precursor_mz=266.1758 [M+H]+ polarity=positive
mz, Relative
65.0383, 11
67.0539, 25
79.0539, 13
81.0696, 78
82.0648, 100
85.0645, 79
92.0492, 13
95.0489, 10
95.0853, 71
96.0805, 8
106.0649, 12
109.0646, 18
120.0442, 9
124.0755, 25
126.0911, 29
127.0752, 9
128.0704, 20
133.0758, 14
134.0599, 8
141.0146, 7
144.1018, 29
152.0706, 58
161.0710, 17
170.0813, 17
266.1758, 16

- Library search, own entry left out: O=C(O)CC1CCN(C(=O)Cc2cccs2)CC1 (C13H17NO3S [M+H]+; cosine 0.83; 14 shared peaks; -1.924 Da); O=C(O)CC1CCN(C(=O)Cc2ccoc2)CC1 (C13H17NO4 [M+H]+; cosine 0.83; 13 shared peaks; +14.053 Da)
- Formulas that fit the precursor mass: C8H23N7OS (+0.2 ppm), C12H24FNO4 (-1.6 ppm), C15H23NO3 (+2.8 ppm); 4 CHNOPSFCl formulas within 5 ppm
- Determine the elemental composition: C15H23NO3
- Which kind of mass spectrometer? Orbitrap ID-X
- Which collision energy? 45% (normalized)
